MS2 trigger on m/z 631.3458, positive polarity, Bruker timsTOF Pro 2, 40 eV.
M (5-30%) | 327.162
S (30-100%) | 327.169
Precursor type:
[2M+Na]+
Q: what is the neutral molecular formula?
C17H24N2O3
Proposed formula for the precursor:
C34H48N4NaO6+
Can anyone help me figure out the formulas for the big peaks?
327.169 C17H24N2NaO3+
